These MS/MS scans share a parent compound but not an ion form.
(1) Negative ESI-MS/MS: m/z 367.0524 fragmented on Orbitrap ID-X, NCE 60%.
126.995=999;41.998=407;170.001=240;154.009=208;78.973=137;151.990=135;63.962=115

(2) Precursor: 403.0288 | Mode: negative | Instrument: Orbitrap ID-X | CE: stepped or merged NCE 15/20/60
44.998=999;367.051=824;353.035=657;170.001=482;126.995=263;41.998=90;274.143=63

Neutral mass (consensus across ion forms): 368.0597 from 367.0524 as [M-H]-, 368.0594 from 403.0288 as [M+Cl]-
{"formula": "C16H17ClN2O4S", "fragments": "from the [M-H]- precursor, 170.001 C7H5ClNO2-; 151.990 C7H3ClNO-; 126.995 C6H4ClO-; 78.973 HNO2S-; 41.998 CNO-", "smiles": "COc1ccc(Cl)cc1C(=O)NCCc1ccc(S(N)(=O)=O)cc1"}
